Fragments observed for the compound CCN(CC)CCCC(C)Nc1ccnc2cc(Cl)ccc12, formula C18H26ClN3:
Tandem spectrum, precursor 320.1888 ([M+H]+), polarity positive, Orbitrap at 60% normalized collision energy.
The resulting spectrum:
[(69.0697, 33) (C5H9+); (74.0962, 14) (C4H12N+); (86.0962, 100) (C5H12N+); (142.1588, 25) (C9H20N+); (179.0369, 93) (C9H8ClN2+); (191.0368, 58) (C10H8ClN2+); (205.0525, 18) (C11H10ClN2+); (247.0992, 29) (C14H16ClN2+)]
